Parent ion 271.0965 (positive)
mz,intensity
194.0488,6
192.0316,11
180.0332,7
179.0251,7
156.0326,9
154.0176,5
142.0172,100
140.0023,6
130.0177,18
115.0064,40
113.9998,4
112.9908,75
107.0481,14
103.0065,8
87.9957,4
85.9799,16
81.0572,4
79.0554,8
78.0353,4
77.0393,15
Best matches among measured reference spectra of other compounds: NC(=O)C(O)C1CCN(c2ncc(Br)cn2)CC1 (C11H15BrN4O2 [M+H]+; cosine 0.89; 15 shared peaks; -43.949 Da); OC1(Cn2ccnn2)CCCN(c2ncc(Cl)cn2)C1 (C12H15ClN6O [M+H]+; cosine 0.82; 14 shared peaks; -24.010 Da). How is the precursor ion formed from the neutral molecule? [M+H]+. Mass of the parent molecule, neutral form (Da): 270.0884. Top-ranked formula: C11H15ClN4O2. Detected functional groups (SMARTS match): amide, alcohol, piperidine, pyrimidine, aryl chloride. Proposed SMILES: NC(=O)C(O)C1CCN(c2ncc(Cl)cn2)CC1. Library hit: 2-[1-(5-chloropyrimidin-2-yl)piperidin-4-yl]-2-hydroxyacetamide. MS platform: Bruker timsTOF Pro 2. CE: 60 eV. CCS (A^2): 157.1.
